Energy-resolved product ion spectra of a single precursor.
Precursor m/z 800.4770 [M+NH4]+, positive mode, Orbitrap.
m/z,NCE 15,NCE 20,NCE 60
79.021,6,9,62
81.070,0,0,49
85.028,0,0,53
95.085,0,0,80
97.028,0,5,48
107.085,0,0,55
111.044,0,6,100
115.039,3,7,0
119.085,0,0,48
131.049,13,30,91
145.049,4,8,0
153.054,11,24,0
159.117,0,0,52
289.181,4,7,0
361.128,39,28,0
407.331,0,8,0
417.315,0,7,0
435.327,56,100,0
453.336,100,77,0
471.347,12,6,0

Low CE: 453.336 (C30H45O3+) most intense. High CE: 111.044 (C6H7O2+) most intense.
Question: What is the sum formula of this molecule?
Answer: C41H66O14
Question: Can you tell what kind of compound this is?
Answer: Lipids and lipid-like molecules > Steroids and steroid derivatives > Steroidal glycosides
Question: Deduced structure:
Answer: CC(=CCCC(C)C1CC(O)C2(C)C3CCC4C(C)(C)C(OC5OCC(O)C(O)C5OC5OC(CO)C(O)C(O)C5O)CCC45CC35CC(O)C12C)C(=O)O
